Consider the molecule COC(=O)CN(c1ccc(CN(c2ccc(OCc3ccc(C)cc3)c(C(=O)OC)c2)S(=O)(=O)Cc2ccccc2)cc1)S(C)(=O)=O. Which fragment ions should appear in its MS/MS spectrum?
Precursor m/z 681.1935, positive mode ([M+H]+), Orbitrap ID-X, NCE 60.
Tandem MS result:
<mzs>178.0865 118.0650 91.0540 178.0502 105.0697 65.0384 106.0649 104.0492</mzs>
<intensities>999 830 351 141 75 28 21 20</intensities>
